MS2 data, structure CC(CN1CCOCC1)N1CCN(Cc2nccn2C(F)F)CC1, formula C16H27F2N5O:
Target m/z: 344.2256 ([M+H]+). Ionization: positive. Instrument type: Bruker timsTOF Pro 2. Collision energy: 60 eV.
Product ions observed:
81.045 9 C4H5N2+
82.066 12 C5H8N+
84.081 20 C5H10N+
96.081 9 C6H10N+
97.076 30 C5H9N2+
98.097 16 C6H12N+
111.092 15 C6H11N2+
124.100 12
128.108 100 C7H14NO+
131.042 13 C5H5F2N2+
139.123 16 C8H15N2+
141.139 13 C8H17N2+
